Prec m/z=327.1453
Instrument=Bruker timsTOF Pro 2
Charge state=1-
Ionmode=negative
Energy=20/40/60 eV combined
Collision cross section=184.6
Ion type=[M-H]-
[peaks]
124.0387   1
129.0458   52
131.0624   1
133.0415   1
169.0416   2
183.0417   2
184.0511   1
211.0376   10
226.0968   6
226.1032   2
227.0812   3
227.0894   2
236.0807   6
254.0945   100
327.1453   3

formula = C17H20N4O3
fragments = 254.0945 C14H12N3O2-; 236.0807 C14H10N3O-; 226.0968 C13H12N3O-; 129.0458 C8H5N2-
smiles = CNC(=O)CC1(O)CCCN(C(=O)c2ccnc3ccncc23)C1
